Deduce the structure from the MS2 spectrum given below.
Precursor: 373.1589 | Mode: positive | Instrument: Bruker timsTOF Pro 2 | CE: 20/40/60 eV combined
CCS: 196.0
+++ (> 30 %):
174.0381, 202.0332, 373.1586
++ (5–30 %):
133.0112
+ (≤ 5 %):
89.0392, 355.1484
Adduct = [M+H]+
Neutral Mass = 372.1508
Formula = C20H24N2O3S
Rdbe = 10
Smiles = Cc1nc(-c2ccc(C(=O)N3CC(C)OC4(CCOCC4)C3)cc2)cs1
